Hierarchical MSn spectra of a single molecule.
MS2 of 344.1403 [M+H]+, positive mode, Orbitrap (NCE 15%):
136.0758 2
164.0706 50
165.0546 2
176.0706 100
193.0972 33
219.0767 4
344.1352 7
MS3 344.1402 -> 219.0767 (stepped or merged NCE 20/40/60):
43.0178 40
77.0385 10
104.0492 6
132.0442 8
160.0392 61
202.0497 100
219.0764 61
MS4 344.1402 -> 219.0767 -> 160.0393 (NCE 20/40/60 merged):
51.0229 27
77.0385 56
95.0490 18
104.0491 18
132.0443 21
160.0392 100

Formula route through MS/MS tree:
C18H19FN3O3+ -(C7H8FN)-> C11H11N2O3+ -(C2H5NO)-> C9H6NO2+
Formula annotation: C18H18FN3O3
Elucidated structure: Cc1noc(C)c1-c1ccc(CNC(=O)NCc2ccc(F)cc2)o1
